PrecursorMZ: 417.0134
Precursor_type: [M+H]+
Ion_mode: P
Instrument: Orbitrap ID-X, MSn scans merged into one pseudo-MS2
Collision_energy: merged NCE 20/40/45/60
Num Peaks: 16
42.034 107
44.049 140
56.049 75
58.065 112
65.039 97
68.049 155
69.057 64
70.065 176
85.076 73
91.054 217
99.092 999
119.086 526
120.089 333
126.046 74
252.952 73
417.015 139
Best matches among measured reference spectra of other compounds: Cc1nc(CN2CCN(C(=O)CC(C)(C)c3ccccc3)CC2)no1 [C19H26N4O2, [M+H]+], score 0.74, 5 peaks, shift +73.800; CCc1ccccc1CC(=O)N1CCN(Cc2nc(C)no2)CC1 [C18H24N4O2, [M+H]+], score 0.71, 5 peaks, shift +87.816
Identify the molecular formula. C15H17IN2O2S
For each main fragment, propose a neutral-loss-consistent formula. 99.092 C5H11N2+; 70.065 C4H8N+; 68.049 C4H6N+; 58.065 C3H8N+; 44.049 C2H6N+
Molecule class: Naphthalene sulfonic acids and derivatives
Which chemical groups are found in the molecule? secondary amine; sulfonamide; benzene ring
Identify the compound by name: ML-7
Structure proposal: O=S(=O)(c1cccc2c(I)cccc12)N1CCCNCC1
